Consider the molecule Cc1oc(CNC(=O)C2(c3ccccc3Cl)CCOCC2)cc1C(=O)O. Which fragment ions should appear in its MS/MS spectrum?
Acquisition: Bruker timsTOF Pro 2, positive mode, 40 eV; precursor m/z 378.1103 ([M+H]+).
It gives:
x=139.0390 rel=1.000 id=C7H7O3+, x=121.0291 rel=0.336 id=C7H5O2+, x=125.0160 rel=0.295 id=C7H6Cl+, x=195.0585 rel=0.175 id=C11H12ClO+, x=151.0315 rel=0.153 id=C9H8Cl+, x=177.0473 rel=0.107 id=C11H10Cl+,
x=165.0471 rel=0.086 id=C10H10Cl+, x=142.0781 rel=0.069 id=C11H10+
Collision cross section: 182.5
